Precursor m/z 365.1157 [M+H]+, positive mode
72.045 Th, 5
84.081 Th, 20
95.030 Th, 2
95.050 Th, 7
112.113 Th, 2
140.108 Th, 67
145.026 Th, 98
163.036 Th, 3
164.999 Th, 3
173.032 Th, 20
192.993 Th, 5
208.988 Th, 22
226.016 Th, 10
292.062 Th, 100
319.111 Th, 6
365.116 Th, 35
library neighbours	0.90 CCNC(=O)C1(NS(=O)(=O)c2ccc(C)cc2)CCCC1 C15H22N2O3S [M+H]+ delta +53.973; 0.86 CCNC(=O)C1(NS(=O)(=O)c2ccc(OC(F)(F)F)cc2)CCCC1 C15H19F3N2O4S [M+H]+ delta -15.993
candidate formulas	C10H14F6N6O2 (+0.5 ppm), C15H19F3N2O3S (+4.3 ppm), C10H14F2N8O5 (+8.0 ppm), C12H26ClO8P (+8.4 ppm); 124 CHNOPSFCl formulas within 10 ppm
formula	C15H19F3N2O3S
smiles	CCNC(=O)C1(NS(=O)(=O)c2ccc(C(F)(F)F)cc2)CCCC1
instrument	Bruker timsTOF Pro 2
collision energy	stepped 20/40/60 eV
